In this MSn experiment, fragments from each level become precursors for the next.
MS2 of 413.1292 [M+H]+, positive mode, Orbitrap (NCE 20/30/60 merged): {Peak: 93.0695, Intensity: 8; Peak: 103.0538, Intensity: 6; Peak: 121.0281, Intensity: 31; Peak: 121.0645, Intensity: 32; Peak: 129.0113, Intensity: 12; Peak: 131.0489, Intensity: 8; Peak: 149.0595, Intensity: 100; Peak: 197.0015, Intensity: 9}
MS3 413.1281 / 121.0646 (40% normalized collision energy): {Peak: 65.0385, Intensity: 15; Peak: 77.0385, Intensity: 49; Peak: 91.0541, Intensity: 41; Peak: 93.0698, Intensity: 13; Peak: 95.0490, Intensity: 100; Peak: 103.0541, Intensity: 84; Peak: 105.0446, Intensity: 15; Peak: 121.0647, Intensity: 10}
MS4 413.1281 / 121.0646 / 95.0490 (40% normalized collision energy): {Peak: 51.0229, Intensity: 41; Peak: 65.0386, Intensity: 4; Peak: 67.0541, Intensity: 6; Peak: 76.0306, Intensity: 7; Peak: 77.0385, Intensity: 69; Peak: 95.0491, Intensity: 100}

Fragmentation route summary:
C20H21N4O4S+, minus C12H12N4O3S gives C8H9O+, minus C2H2 gives C6H7O+
Chemical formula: C20H20N4O4S. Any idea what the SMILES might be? CCOc1ccccc1C(=O)N1CCN(C(=O)c2cnc3sccn3c2=O)CC1.
